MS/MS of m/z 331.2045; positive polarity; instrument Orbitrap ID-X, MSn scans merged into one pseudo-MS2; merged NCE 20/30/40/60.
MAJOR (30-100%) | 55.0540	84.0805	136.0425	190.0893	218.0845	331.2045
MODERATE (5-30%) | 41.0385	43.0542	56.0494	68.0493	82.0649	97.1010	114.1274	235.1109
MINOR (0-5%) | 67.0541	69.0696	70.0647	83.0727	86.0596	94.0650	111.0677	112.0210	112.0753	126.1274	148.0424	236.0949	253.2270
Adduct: [M+H]+
Formula: C16H30N2O3S
Precursor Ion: C16H31N2O3S+
Rdbe: 3
Groups: amide, sulfonamide, piperidine
Smiles: CCCS(=O)(=O)N1CCC(C(=O)NC2CCCCC2C)CC1
